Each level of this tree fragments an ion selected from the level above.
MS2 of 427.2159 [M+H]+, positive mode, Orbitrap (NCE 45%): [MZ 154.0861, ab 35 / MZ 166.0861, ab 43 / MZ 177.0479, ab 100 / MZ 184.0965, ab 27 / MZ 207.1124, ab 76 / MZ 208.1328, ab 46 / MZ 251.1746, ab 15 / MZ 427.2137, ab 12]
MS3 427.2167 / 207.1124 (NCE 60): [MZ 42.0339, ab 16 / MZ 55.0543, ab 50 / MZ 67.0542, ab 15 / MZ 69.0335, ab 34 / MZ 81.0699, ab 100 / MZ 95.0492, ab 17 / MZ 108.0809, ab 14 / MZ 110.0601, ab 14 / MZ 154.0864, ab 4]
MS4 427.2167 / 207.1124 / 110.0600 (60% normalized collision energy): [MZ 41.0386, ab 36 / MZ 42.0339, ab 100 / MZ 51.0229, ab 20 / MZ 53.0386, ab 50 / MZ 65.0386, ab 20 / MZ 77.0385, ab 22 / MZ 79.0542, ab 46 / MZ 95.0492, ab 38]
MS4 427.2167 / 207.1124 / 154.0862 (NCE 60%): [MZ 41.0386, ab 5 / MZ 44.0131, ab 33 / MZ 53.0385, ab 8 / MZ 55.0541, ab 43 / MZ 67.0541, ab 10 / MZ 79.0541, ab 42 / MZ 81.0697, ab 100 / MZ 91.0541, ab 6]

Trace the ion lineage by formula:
C23H31N4O2S+, minus C12H16N2S gives C11H15N2O2+, minus C5H7NO gives C6H8NO+
C23H31N4O2S+, minus C12H16N2S gives C11H15N2O2+, minus C3H3N gives C8H12NO2+
1. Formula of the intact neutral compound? C23H30N4O2S
2. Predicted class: Piperazines
3. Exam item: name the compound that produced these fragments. Perospirone
4. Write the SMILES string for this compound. O=C1C2CCCCC2C(=O)N1CCCCN1CCN(c2nsc3ccccc23)CC1
